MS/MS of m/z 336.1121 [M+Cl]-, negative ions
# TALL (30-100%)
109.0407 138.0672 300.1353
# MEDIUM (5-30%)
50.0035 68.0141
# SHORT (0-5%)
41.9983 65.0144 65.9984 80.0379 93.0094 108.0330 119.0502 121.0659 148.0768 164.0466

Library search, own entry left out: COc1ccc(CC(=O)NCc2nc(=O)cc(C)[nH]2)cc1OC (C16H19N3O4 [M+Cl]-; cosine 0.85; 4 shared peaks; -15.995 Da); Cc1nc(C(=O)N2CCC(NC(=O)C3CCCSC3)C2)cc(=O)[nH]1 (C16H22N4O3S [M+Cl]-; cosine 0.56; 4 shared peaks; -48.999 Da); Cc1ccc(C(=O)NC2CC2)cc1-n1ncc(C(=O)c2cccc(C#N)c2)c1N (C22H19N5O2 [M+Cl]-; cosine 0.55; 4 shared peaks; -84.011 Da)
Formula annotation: C16H19N3O3
Proposed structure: CCc1onc(C)c1NC(=O)N1CCc2ccc(O)cc2C1
MS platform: Orbitrap ID-X, MSn scans merged into one pseudo-MS2
Energy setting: merged NCE 15/20/40/60
